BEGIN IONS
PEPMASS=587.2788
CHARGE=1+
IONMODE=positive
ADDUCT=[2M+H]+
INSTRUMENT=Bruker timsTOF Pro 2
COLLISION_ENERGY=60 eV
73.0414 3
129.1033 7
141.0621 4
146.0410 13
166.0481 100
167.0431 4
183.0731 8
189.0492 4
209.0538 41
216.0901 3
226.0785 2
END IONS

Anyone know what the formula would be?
C12H18F3N3O2
Structure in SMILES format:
FC(F)(F)CN1CC(NC(=O)NCC=C(C)C)CC1=O
